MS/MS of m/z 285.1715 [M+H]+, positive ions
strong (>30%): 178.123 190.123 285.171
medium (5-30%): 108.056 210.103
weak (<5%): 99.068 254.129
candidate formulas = C16H20N4O (+1.8 ppm), C14H25N2O2P (-4.0 ppm), C10H25ClN4O3 (+9.5 ppm); 16 CHNOPSFCl formulas within 10 ppm
formula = C16H20N4O
neutral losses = CH5N (methylamine) to 254.129
groups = tertiary amine; benzene ring; morpholine
smiles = CN1CCOC(CNc2cnccn2)C1c1ccccc1
instrument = Bruker timsTOF Pro 2
collision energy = 20 eV
ccs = 165.1
